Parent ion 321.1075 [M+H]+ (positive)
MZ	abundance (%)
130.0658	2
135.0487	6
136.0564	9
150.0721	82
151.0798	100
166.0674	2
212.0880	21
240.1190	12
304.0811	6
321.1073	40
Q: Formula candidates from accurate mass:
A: C16H17FN2O2S (+2.3 ppm), C13H15F3N2O4 (+5.7 ppm), C13H18F6S (-9.7 ppm); 71 CHNOPSFCl formulas within 10 ppm
Q: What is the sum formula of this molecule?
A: C16H17FN2O2S
Q: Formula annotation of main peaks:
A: 240.1190 C16H15FN+; 212.0880 C14H11FN+; 150.0721 C9H9FN+
Q: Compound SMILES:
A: NS(=O)(=O)c1ccccc1CN1CCCc2cc(F)ccc21
Q: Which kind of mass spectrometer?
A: Bruker timsTOF Pro 2
Q: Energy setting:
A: 20/40/60 eV combined
Q: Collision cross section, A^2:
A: 164.8
